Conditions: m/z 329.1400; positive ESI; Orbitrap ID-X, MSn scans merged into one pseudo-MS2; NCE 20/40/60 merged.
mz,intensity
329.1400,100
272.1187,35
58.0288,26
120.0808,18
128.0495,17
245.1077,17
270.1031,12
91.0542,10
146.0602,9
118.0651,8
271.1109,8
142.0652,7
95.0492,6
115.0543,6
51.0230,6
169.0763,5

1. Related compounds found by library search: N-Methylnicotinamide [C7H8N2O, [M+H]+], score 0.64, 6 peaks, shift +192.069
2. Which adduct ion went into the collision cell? [M+H]+
3. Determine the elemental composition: C20H16N4O
4. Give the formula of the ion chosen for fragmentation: C20H17N4O+
5. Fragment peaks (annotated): 272.1187 C18H14N3+; 270.1031 C18H12N3+; 118.0651 C8H8N+; 58.0288 C2H4NO+
6. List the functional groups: amide, benzene ring, imidazole
7. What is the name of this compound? AZ32
8. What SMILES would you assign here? CNC(=O)c1ccc(-c2cnc3cnc(-c4ccccc4)cn23)cc1
